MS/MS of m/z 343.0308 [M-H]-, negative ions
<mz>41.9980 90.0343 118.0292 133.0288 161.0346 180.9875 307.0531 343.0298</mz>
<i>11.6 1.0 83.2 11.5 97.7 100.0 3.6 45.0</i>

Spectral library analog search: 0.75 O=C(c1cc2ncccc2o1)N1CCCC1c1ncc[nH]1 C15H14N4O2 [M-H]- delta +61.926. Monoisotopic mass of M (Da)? 344.0386. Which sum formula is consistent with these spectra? C17H13ClN2O2S. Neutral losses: ClH (hydrogen chloride) to 307.0531. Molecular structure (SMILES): Cc1ccc2c(Cl)c(C(=O)NN=Cc3cccc(O)c3)sc2c1. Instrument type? Orbitrap ID-X. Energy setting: NCE 20/30/60 merged.
